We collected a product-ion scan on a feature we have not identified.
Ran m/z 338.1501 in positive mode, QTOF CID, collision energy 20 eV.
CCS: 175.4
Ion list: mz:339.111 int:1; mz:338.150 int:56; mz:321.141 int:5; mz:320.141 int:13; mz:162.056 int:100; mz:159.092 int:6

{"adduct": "[M+H-CH3OH]+", "formula": "C20H23N3O4", "smiles": "CCc1[nH]c(C(=O)Nc2ccccc2N2CCCC2=O)c(C)c1C(=O)OC"}
